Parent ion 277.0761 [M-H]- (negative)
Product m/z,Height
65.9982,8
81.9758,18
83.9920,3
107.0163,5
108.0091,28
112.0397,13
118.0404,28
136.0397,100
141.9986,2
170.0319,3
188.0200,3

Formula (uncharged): C12H14N4O2S. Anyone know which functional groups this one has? ester; thiazole. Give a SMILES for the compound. CCOC(=O)c1nc(CNc2cnccn2)sc1C. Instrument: Bruker timsTOF Pro 2. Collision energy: 40 eV. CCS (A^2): 169.2.
